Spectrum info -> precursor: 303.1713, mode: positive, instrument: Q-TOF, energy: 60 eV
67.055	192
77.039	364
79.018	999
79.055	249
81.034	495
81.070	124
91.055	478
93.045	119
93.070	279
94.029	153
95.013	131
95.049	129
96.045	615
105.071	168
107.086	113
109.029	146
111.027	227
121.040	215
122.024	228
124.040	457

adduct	[M+H-H2O]+
neutral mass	320.1736
formula	C17H24N2O4
smiles	NC(=O)c1ccc(CNC(=O)C2CC(O)(C3CCCCC3)C2)o1
